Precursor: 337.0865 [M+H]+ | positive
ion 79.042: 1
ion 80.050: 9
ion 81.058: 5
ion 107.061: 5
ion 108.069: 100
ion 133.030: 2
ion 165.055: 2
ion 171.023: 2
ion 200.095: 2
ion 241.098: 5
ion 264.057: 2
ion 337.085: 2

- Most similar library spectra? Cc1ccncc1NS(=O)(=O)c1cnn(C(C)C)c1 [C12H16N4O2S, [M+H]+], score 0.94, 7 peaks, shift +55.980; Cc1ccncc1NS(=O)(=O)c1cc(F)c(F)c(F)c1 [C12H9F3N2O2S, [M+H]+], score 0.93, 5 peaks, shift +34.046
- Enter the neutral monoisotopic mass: 336.0780
- Formulas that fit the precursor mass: C15H16N2O5S (+3.7 ppm), C11H7F3N10 (-4.5 ppm), C17H13N4O2P (+4.8 ppm), C15H23Cl2O2P (-6.1 ppm); 103 CHNOPSFCl formulas within 10 ppm
- what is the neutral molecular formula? C15H16N2O5S
- Main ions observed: 108.069 C6H8N2+; 107.061 C6H7N2+; 80.050 C5H6N+
- Substructures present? ester; methoxy; sulfonamide; benzene ring; pyridine
- Tentative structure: COC(=O)c1ccc(S(=O)(=O)Nc2ccncc2C)cc1OC
- Instrument: Bruker timsTOF Pro 2
- CE: 40 eV
- CCS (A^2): 184.7
